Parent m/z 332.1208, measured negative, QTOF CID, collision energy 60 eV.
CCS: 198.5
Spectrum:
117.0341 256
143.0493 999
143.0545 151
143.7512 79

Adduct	[M-H]-
Neutral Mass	333.1289
Formula	C17H17F2N3O2
Fragments	143.0545 C7H7F2N-, 143.0493 C10H7O-, 117.0341 C8H5O-
Smiles	CC(NC(=O)C1Cc2ccccc2OC1C(F)F)c1cnccn1
Name	(2RS,3RS)-2-(difluoromethyl)-N-[(1S)-1-(pyrazin-2-yl)ethyl]-3,4-dihydro-2H-1-benzopyran-3-carboxamide
